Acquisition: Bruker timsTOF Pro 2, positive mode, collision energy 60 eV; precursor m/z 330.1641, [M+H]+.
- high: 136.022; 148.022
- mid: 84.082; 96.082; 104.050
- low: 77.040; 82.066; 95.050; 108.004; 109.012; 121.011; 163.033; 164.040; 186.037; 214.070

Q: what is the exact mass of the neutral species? 329.1562. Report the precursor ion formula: C18H24N3OS+. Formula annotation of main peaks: 148.022 C8H6NS+, 136.022 C7H6NS+, 104.050 C7H6N+, 96.082 C6H10N+, 84.082 C5H10N+. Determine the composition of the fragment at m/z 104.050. C7H6N+. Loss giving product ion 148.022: C10H18N2O. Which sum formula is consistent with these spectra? C18H23N3OS. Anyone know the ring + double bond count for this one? 9. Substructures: amide; secondary amine; benzene ring; thiazole. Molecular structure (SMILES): O=C(NCC1CC1)C1(NCc2nc3ccccc3s2)CCCC1.
